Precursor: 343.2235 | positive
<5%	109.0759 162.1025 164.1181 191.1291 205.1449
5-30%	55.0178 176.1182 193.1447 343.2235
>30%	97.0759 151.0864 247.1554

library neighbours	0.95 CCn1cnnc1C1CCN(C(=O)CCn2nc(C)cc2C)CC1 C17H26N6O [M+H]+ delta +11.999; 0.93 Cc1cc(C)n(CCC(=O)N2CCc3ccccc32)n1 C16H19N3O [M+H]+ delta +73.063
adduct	[M+H]+
candidate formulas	C10H30N8O3S (+0.2 ppm), C18H26N6O (-1.7 ppm), C13H26F4N6 (+2.1 ppm), C15H32F2N2O2S (+2.8 ppm), C20H35ClS (+4.2 ppm); 12 CHNOPSFCl formulas within 5 ppm
formula	C18H26N6O
precursor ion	C18H27N6O+
fragments	247.1554 C13H19N4O+; 193.1447 C10H17N4+; 191.1291 C10H15N4+; 176.1182 C10H14N3+; 164.1181 C9H14N3+; 151.0864 C8H11N2O+; 97.0759 C5H9N2+; 55.0178 C3H3O+
rdbe	9
smiles	Cc1cc(C)n(CCC(=O)N2CCCC(c3n[nH]c(C4CC4)n3)C2)n1
name	1-[3-(5-CYCLOPROPYL-4H-1,2,4-TRIAZOL-3-YL)PIPERIDIN-1-YL]-3-(3,5-DIMETHYL-1H-PYRAZOL-1-YL)PROPAN-1-ONE
instrument	Orbitrap ID-X, MSn scans merged into one pseudo-MS2
collision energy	merged NCE 20/30/40/60
